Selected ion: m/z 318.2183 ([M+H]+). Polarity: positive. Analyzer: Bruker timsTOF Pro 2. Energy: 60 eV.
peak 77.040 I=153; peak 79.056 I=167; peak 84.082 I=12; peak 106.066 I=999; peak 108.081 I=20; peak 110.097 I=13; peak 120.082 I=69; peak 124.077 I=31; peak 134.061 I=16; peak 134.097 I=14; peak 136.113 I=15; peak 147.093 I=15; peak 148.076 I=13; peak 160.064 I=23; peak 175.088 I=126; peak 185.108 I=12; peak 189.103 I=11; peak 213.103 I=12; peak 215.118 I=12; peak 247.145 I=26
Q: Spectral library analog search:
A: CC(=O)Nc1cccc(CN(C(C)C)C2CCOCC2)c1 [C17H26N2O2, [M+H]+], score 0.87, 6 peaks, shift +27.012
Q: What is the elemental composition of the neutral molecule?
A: C18H27N3O2
Q: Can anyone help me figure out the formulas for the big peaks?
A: 175.088 C10H11N2O+; 120.082 C8H10N+; 106.066 C7H8N+; 79.056 C6H7+; 77.040 C6H5+
Q: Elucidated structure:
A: N1(C(=O)c2cc(CC)ccn2)CC(OC)CC1CN1CCCC1
